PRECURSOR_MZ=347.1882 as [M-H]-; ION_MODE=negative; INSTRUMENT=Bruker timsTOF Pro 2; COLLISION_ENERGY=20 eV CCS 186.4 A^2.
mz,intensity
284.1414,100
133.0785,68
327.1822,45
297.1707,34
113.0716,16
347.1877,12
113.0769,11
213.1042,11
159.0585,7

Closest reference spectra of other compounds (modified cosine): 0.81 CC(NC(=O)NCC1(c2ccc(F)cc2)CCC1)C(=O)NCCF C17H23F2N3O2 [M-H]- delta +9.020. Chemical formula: C18H25FN4O2. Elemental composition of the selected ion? C18H24FN4O2-. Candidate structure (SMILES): Cc1ccc2c(CCNC(=O)NC(C)C(=O)NCCF)cn(C)c2c1.
